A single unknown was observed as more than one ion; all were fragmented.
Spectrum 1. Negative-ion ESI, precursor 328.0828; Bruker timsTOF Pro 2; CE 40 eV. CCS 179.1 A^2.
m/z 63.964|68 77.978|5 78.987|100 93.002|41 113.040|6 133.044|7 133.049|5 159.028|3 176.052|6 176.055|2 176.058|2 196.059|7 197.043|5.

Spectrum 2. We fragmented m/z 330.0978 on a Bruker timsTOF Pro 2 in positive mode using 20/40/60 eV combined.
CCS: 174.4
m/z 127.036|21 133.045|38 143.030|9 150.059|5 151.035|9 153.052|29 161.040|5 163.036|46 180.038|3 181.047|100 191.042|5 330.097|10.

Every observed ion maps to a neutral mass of 329.0901 from 328.0828 as [M-H]-, 329.0905 from 330.0978 as [M+H]+.
Formula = C15H17F2NO3S
Fragments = from the [M+H]+ precursor, 181.047 C10H7F2O+, 163.036 C10H5F2+, 153.052 C9H7F2+, 133.045 C9H6F+, 127.036 C7H5F2+
Smiles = O=C(NC1CCCS(=O)(=O)C1)C1CC1c1cccc(F)c1F
